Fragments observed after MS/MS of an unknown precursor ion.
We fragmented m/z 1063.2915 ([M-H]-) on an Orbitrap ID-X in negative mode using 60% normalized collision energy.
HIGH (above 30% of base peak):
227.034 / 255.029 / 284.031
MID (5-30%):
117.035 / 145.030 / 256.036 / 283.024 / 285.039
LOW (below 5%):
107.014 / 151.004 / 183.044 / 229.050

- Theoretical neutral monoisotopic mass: 1064.3009
- Any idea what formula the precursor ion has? C48H55O27-
- How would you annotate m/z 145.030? C9H5O2-
- Precursor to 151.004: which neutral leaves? C41H52O23
- Do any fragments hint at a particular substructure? 151.004 = flavonoid A-ring RDA ion (1,3A-)
- Formula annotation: C48H56O27
- Into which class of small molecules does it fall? Phenylpropanoids and polyketides > Flavonoids > Flavonoid glycosides
- Structure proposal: c1cc(O)ccc1C=CC(=O)OC1C(Oc2cc(O)c3c(=O)c(OC4OC(CO)C(O)C(O)C4OC4OC(C)C(O)C(O)C4O)c(-c4ccc(O)cc4)oc3c2)OC(CO)C(O)C1OC1OC(CO)C(O)C(O)C1O
- Natural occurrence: Allium ursinum
